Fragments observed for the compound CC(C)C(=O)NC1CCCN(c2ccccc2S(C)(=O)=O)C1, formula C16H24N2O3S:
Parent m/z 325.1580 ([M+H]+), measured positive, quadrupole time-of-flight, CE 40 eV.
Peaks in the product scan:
240.0881	4
238.0899	55
212.0535	3
210.0589	41
186.0413	2
184.0430	37
182.0269	3
159.1045	21
158.0968	11
154.1232	100
146.0974	5
144.0814	5
131.0726	12
130.0659	20
112.0761	3
105.0573	3
93.0581	5
92.0503	3
84.0810	69
